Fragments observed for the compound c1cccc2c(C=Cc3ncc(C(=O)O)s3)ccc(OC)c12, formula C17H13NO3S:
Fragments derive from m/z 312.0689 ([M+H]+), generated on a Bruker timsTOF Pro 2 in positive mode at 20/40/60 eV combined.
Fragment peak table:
ProductMz	RelativeIntensity [%]
140.061	7
141.069	6
152.061	6
166.065	5
168.057	13
174.037	6
183.081	10
194.061	6
202.032	17
223.046	12
224.052	9
236.053	5
251.040	12
252.048	15
268.043	13
280.043	11
282.026	6
296.038	37
312.069	100
